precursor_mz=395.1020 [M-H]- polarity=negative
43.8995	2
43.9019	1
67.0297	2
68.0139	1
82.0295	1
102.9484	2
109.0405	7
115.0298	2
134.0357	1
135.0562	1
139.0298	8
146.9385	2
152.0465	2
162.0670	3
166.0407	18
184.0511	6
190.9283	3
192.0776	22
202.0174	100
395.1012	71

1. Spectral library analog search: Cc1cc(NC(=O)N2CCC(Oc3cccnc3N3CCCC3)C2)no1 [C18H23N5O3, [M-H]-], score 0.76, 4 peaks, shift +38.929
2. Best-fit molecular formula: C19H17ClN6O2
3. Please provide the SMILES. CC(Cn1ccc(-c2ccc(C#N)c(Cl)c2)n1)NC(=O)c1cc(C(C)=O)n[nH]1
4. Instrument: Orbitrap ID-X
5. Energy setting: merged NCE 20/30/60
